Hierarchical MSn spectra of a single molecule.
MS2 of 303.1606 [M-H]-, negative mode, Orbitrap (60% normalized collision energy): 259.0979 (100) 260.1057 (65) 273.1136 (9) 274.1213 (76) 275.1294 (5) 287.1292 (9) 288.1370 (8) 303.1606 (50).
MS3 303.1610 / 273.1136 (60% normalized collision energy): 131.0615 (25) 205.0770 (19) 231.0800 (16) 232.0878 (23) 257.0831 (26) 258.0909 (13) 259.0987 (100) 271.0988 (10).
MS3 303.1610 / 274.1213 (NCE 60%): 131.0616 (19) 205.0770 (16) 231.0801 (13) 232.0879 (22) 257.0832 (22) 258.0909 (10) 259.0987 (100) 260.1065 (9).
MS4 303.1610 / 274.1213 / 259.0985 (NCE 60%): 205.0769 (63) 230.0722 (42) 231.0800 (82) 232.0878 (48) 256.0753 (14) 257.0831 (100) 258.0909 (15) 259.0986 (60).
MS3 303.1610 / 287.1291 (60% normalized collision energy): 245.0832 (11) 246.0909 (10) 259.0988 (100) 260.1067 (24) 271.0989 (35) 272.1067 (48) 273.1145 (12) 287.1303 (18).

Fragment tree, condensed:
C19H19N4-, minus C2H6 gives C17H13N4-
C19H19N4-, minus C2H5 gives C17H14N4-, minus CH3 gives C16H11N4-
C19H19N4-, minus CH4 gives C18H15N4-
FORMULA	C19H20N4
SMILES	CCCc1nc2c(C)cc(-c3nc4ccccc4n3C)cc2[nH]1
